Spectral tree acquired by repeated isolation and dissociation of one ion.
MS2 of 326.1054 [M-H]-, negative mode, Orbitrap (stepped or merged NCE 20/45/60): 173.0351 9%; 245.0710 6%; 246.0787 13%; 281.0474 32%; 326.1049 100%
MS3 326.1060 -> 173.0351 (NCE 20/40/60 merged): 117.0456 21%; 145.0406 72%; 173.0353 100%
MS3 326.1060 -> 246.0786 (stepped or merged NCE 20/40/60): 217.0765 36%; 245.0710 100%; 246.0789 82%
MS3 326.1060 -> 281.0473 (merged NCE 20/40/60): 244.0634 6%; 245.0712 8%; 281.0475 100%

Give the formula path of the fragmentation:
C18H17ClN3O- -(C2H7N)-> C16H10ClN2O-
1. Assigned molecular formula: C18H18ClN3O
2. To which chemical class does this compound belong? Organoheterocyclic compounds > Quinolines and derivatives > Aminoquinolines and derivatives
3. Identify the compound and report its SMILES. CCNCc1cc(Nc2ccnc3cc(Cl)ccc23)ccc1O
4. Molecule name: desethylamodiaquine
